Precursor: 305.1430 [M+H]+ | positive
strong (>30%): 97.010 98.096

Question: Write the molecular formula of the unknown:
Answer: C15H20N4OS
Question: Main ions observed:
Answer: 98.096 C6H12N+; 97.010 C5H5S+
Question: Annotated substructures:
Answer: urea, piperidine, thiophene, imidazole
Question: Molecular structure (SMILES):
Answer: O=C(NCc1cccs1)N1CCC(Cn2ccnc2)CC1
Question: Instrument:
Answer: Orbitrap ID-X
Question: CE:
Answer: 60% (normalized)
